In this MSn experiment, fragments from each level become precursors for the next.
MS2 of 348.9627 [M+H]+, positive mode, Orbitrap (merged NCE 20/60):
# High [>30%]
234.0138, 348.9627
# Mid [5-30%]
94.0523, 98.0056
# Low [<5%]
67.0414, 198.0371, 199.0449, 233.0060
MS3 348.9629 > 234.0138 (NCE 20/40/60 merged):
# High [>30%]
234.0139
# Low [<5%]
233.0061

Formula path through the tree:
C12H11Cl2N2O2S2+ -(ClH2NO2S)-> C12H9ClNS+
Formula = C12H10Cl2N2O2S2
Smiles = Cc1cc(Cl)c(Sc2ccncc2S(N)(=O)=O)c(Cl)c1
